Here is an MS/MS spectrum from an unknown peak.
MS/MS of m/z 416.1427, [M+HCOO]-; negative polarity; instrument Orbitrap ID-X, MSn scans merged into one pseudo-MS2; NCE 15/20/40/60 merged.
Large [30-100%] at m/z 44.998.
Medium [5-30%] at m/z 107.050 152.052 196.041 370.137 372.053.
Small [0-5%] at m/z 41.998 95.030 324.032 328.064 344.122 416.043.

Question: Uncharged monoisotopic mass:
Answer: 371.1445
Question: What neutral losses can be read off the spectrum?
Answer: CH2O2 (formic acid from the adduct) to 370.137
Question: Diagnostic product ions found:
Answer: 41.998 = cyanate
Question: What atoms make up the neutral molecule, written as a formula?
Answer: C20H19F2N3O2
Question: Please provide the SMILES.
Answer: O=C(NC1CCN(c2ccccc2F)C1=O)N1CCc2cc(F)ccc2C1
